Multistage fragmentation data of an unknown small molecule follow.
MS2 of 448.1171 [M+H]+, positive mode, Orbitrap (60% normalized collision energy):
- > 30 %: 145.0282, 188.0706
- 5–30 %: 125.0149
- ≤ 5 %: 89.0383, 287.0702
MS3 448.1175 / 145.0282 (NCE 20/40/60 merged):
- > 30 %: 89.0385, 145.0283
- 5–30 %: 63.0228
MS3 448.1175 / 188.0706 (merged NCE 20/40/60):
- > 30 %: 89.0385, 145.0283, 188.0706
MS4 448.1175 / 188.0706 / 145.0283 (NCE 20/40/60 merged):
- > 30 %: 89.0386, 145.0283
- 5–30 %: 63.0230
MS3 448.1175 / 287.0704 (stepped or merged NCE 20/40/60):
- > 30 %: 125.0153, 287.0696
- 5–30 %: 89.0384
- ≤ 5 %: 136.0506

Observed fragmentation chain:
C23H19ClN5O3+, minus C14H14ClN5O gives C9H5O2+
C23H19ClN5O3+, minus C12H9ClN4O gives C11H10NO2+, minus C2H5N gives C9H5O2+
formula: C23H18ClN5O3
smiles: O=C(NCCn1ncc2c(=O)n(Cc3cccc(Cl)c3)cnc21)c1cc2ccccc2o1
